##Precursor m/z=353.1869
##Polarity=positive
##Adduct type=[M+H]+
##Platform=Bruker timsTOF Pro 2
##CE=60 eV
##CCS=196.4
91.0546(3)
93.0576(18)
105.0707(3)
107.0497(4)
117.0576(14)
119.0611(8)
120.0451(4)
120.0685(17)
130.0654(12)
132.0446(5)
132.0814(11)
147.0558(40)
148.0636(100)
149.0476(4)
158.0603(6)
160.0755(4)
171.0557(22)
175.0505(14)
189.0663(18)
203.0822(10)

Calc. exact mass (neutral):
352.1787
Candidate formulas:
C21H24N2O3 (+2.6 ppm), C9H24F4N8S (+4.4 ppm), C13H28N4O5S (+4.5 ppm), C14H29N2O6P (+9.4 ppm), C18H26ClFN4 (-9.6 ppm); 47 CHNOPSFCl formulas within 10 ppm
Suggest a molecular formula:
C21H24N2O3
Assigned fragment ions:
171.0557 C10H7N2O+; 148.0636 C8H8N2O+; 147.0558 C8H7N2O+
Present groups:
amide; lactam; benzene ring
Enter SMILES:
CC(Oc1cccc(C(C)(C)C)c1)C(=O)Nc1cccc2c1CNC2=O
